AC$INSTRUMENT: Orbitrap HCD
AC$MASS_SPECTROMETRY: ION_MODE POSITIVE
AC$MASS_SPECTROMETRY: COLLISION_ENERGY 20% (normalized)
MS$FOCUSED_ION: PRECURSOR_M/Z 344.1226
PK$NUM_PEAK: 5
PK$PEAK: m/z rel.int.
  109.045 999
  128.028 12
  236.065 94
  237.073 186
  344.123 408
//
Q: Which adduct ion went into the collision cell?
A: [M+H]+
Q: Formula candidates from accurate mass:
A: C18H18FN3OS (-0.4 ppm), C13H13N9O3 (+3.5 ppm), C20H19ClFNO (+4.1 ppm), C11H15F2N9S (+4.1 ppm); 35 CHNOPSFCl formulas within 5 ppm
Q: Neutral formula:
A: C18H18FN3OS
Q: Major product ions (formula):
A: 236.065 C11H11FN3S+; 109.045 C7H6F+
Q: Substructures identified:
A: thioether, benzene ring, aryl fluoride
Q: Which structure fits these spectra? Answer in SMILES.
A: Cc1ccccc1OCc1nnc(SCc2ccc(F)cc2)n1C
